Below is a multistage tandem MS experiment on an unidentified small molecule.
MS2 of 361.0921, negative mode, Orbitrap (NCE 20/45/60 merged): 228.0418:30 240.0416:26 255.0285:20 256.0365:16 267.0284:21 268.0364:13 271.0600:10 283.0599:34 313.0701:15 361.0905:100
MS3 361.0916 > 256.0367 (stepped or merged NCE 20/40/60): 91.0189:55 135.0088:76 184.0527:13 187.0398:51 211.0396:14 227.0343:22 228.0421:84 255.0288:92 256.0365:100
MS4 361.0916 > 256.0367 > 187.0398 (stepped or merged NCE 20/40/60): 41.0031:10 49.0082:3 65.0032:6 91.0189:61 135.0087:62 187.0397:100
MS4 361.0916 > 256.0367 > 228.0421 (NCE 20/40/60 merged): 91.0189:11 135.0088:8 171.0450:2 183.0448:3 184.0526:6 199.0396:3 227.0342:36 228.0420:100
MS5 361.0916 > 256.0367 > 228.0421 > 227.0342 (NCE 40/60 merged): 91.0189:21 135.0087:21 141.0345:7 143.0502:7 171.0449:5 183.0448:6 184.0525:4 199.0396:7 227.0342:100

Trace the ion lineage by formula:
C18H17O8- -(C4H9O3)-> C14H8O5- -(CO)-> C13H8O4- -(H)-> C13H7O4-
1. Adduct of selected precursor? [M-H]-
2. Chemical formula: C18H18O8
3. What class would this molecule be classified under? Organoheterocyclic compounds > Benzopyrans > 1-benzopyrans
4. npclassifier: Polyketides > Xanthones
5. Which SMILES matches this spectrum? COc1cc(O)c(C(CO)C(O)CO)c2oc3cccc(O)c3c(=O)c12
6. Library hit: Secosterigmatocystin
